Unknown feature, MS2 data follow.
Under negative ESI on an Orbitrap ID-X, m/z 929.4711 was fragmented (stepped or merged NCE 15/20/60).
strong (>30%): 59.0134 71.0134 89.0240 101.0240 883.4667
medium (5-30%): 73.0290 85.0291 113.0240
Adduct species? [M+HCOO]-. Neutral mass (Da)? 884.4770. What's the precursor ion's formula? C46H73O19-. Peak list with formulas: 883.4667 C45H71O17-; 71.0134 C3H3O2-; 59.0134 C2H3O2-. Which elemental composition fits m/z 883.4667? C45H71O17-. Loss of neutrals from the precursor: CH2O2 (formic acid from the adduct) to 883.4667. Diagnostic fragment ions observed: 113.0240 = hexuronic-acid or hexose ring fragment; 59.0134 = acetate or sugar cross-ring ion. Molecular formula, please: C45H72O17. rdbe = 10. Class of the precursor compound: Steroids and steroid derivatives / Steroidal glycosides. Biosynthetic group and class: Terpenoids / Steroids / Spirostane steroids. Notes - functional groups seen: alcohol, glycoside, steroid-type tetracycle. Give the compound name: Pennogenin 3-O-beta-chacotrioside. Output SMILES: CC1CCC2(OC1)OC1CC3C4CC=C5CC(OC6OC(CO)C(OC7OC(C)C(O)C(O)C7O)C(O)C6OC6OC(C)C(O)C(O)C6O)CCC5(C)C4CCC3(C)C1(O)C2C. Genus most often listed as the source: Trillium.
